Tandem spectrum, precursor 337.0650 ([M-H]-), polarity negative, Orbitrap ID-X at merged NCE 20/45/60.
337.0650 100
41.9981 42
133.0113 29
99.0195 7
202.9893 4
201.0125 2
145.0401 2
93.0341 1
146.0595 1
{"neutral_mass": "338.0725", "candidate_formulas": "C18H14N2O3S (-0.7 ppm), C19H7FN6 (+1.9 ppm), C9H14F4N2O7 (-4.3 ppm), C7H17ClF2N6O3S (-4.9 ppm); 52 CHNOPSFCl formulas within 5 ppm", "formula": "C18H14N2O3S", "smiles": "O=C(Nc1nc(-c2ccccc2)c(C(=O)c2ccccc2)s1)OC"}
